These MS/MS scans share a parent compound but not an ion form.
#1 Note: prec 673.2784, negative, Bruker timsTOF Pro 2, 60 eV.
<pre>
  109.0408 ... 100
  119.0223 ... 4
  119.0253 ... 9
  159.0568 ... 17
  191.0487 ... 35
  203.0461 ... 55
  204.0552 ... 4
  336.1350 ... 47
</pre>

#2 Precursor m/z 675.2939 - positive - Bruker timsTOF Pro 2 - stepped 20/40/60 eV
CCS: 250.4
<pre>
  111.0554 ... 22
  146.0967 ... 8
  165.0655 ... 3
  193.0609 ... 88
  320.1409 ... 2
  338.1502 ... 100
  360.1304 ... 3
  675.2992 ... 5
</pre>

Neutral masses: 337.1428 from 673.2784 as [2M-H]-; 337.1433 from 675.2939 as [2M+H]+.
Suggest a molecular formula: C19H19N3O3
Major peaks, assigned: from the [2M-H]- precursor, 336.1350 C19H18N3O3-, 203.0461 C10H7N2O3-, 159.0568 C9H7N2O-, 119.0253 C6H3N2O-, 109.0408 C5H5N2O-
Report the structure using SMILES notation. O=C(Nc1cnccc1O)C1CC(=O)N(c2ccc3c(c2)CCC3)C1
